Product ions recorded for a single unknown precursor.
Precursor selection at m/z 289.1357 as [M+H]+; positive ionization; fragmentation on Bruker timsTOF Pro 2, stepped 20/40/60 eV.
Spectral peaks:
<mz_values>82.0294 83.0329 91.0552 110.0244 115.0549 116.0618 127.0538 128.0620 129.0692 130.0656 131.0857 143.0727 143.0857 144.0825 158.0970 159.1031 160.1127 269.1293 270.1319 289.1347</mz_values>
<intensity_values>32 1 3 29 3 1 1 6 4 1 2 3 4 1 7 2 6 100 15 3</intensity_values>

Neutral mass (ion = [M+H]+): 289.1357 - 1.0073 = 288.1284 Da.
formula_candidates=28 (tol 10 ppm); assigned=C16H17FN2O2; error=+3.5 ppm; rdbe=9
Top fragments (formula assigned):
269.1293 C16H17N2O2+, loss of hydrogen fluoride (FH)
158.0970 C11H12N+, loss of C5H6FNO2
143.0857 C11H11+, loss of C5H7FN2O2
129.0692 C10H9+, loss of C6H9FN2O2
128.0620 C10H8+, loss of C6H10FN2O2
110.0244 C5H4NO2+, loss of C11H14FN
Verdict: Cc1cc(C(=O)N2CCC(F)(c3ccccc3C)C2)on1 (formula C16H17FN2O2).
